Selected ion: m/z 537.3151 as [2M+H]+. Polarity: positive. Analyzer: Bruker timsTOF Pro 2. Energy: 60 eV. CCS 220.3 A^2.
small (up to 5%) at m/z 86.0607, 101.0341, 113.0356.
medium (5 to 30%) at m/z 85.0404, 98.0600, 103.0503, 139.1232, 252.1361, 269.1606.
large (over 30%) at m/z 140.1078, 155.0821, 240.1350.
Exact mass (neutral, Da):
268.1535
What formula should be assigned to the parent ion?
C24H41N8O6+
Assign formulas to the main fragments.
252.1361 C12H18N3O3+, 240.1350 C11H18N3O3+, 155.0821 C7H11N2O2+, 140.1078 C8H14NO+, 98.0600 C5H8NO+
m/z 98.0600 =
C5H8NO+
Formula:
C12H20N4O3
Sum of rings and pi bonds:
5
Groups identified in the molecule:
amide, lactam, urea
Canonical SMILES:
N1C(=O)NCC1C(=O)NCC(C)CN1CCCC1=O
